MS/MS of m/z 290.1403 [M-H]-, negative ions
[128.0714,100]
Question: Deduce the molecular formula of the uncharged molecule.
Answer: C16H21NO4
Question: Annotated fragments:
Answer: 128.0714 C6H10NO2-
Question: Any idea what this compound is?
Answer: 1-[2-(3-methoxy-4-methylphenyl)acetyl]-3-methylpyrrolidine-3-carboxylic acid
Question: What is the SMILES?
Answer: COc1cc(CC(=O)N2CCC(C)(C(=O)O)C2)ccc1C
Question: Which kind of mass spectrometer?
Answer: Bruker timsTOF Pro 2
Question: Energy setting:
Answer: 60 eV
Question: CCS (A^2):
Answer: 171.0
